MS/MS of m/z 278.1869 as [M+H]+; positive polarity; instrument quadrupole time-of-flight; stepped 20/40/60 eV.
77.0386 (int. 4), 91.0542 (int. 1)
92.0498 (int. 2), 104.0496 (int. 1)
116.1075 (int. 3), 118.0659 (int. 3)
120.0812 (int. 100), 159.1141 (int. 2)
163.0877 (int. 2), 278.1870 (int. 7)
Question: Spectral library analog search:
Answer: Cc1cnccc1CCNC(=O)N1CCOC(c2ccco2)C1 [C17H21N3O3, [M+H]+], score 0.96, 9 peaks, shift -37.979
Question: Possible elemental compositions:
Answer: C15H23N3O2 (+2.2 ppm), C14H28ClNO2 (-4.4 ppm), C10H24ClN7 (+5.2 ppm); 7 CHNOPSFCl formulas within 10 ppm
Question: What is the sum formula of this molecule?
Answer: C15H23N3O2
Question: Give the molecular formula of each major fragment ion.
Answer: 120.0812 C8H10N+; 77.0386 C6H5+
Question: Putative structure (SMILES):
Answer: CCC1COCCN1C(=O)NCCc1ccncc1C
Question: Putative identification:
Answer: 3-ethyl-N-[2-(3-methylpyridin-4-yl)ethyl]morpholine-4-carboxamide
